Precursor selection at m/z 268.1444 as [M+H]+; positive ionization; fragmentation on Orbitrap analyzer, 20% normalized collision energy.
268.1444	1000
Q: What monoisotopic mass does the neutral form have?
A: 267.1372
Q: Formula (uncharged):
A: C16H17N3O
Q: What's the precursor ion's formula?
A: C16H18N3O+
